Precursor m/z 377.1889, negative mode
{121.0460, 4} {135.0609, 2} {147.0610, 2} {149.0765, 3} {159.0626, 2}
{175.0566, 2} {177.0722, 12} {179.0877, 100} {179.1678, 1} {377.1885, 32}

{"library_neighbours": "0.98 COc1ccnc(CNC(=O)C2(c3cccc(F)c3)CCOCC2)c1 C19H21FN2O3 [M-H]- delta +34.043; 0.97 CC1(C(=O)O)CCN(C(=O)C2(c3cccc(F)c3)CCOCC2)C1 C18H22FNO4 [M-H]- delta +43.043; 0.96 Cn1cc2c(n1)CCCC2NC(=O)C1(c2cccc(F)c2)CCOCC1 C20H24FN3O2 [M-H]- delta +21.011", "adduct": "[M-H]-", "neutral_mass": "378.1955", "formula": "C20H27FN2O4", "precursor_ion": "C20H26FN2O4-", "groups": "amide, carbamate, benzene ring, piperidine, aryl fluoride", "smiles": "c1cc(F)cc(C2(C(=O)NC3CCN(C(=O)OCC)CC3)CCOCC2)c1", "name": "ethyl 4-[4-(3-fluorophenyl)oxane-4-amido]piperidine-1-carboxylate", "instrument": "Bruker timsTOF Pro 2", "collision_energy": "20/40/60 eV combined", "ccs": "193.6"}
